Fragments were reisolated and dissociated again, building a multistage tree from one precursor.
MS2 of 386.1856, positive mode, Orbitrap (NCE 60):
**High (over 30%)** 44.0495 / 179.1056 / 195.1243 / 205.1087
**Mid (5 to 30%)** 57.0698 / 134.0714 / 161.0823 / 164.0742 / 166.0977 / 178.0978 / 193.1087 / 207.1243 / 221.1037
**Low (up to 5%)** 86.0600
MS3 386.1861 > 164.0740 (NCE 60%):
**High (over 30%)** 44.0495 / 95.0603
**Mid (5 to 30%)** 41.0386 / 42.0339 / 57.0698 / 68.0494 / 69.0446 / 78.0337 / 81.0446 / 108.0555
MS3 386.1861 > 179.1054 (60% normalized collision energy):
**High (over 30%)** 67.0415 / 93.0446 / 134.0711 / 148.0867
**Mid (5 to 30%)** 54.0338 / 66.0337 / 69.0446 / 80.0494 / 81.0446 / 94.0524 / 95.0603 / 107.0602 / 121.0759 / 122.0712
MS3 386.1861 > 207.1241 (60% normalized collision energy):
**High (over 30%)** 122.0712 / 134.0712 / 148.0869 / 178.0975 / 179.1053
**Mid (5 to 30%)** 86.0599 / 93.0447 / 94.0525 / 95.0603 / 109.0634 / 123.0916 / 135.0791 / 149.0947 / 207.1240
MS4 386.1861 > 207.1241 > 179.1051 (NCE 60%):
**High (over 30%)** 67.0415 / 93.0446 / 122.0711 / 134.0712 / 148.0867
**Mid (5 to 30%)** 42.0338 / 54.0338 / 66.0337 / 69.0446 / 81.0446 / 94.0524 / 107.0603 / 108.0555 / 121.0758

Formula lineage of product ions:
C16H28N5O4S+ -(C10H14N4O2)-> C6H14NO2S+
C16H28N5O4S+ -(C7H15N2O3S)-> C9H13N3O+
C16H28N5O4S+ -(C6H13NO3S)-> C10H15N4O+ -(CH2N)-> C9H13N3O+
adduct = [M+H]+
formula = C16H27N5O4S
smiles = CCCCS(=O)(=O)N(C)CC(=O)NCc1nccc(N2CCOCC2)n1
